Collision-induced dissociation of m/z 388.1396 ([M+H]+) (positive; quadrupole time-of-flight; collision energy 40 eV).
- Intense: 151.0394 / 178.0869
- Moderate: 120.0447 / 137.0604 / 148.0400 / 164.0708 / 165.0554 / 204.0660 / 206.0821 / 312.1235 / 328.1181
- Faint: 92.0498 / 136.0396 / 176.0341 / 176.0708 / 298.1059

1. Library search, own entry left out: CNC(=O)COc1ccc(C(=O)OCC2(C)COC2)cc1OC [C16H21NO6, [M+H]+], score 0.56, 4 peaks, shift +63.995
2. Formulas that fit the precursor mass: C20H21NO7 (+1.3 ppm), C15H30ClNO4S2 (+4.8 ppm), C14H26ClNO9 (+7.0 ppm), C14H19F2N7O2S (+8.8 ppm); 110 CHNOPSFCl formulas within 10 ppm
3. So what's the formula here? C20H21NO7
4. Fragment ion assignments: 178.0869 C10H12NO2+; 151.0394 C8H7O3+; 148.0400 C8H6NO2+
5. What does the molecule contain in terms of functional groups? ester; amide; methoxy; benzene ring
6. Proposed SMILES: COC(=O)c1ccc(OC)cc1OCC(=O)Nc1ccc2c(c1)OCCCO2
